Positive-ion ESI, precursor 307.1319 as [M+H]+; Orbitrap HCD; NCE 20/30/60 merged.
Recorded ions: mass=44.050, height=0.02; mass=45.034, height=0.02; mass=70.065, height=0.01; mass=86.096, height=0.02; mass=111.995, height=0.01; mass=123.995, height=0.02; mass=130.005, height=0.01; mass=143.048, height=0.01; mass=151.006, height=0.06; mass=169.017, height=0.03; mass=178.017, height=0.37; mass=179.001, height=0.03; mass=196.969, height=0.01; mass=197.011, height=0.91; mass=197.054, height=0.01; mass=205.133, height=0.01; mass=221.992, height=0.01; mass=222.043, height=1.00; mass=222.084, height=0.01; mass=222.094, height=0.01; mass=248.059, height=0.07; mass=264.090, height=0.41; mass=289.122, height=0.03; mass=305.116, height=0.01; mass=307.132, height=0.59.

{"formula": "C15H19ClN4O", "smiles": "CCCN1CCN(C(=O)c2cn3cc(Cl)ccc3n2)CC1", "name": "1-{6-CHLOROIMIDAZO[1,2-A]PYRIDINE-2-CARBONYL}-4-PROPYLPIPERAZINE"}
